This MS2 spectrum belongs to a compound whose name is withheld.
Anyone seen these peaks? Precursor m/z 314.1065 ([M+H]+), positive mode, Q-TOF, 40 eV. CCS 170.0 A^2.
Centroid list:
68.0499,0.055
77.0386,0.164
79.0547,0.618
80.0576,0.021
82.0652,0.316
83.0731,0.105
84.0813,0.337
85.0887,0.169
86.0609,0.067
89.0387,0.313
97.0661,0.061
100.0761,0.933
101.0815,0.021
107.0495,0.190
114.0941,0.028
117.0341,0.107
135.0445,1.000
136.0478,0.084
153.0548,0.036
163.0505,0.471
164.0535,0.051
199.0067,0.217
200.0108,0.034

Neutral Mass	313.0984
Precursor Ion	C14H20NO5S+
Fragments	100.0761 C5H10NO+, 89.0387 C7H5+, 84.0813 C5H10N+, 82.0652 C5H8N+, 79.0547 C6H7+
Diagnostic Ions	84.0813 = tetrahydropyridinium (piperidine type), 77.0386 = phenyl
Formula	C14H19NO5S
Rdbe	6
Groups	carboxylic acid, methoxy, sulfonamide, benzene ring, piperidine
Name	2-{4-[(4-methoxypiperidin-1-yl)sulfonyl]phenyl}acetic acid
Smiles	C1CC(OC)CCN1S(=O)(=O)c1ccc(CC(=O)O)cc1
